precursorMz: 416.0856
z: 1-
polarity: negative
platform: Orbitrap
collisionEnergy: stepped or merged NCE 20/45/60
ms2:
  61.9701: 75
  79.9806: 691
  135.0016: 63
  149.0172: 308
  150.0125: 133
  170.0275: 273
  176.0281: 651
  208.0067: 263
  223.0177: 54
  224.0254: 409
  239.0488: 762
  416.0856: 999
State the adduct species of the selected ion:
[M-H]-
Formula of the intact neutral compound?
C18H19N5O3S2
Report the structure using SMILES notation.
Cc1ccc(S(N)(=O)=O)cc1C(=O)N1CCN(c2ncnc3sccc23)CC1
